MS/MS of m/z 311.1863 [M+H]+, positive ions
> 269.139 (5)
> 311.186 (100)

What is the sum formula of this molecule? C18H22N4O. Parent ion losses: C3H6 (propene) to 269.139. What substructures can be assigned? methoxy, benzene ring, pyrazole, pyrimidine. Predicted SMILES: COc1ccccc1-c1c(C)nn2c(NC(C)C)cc(C)nc12. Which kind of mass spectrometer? Orbitrap ID-X. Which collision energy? NCE 20%.
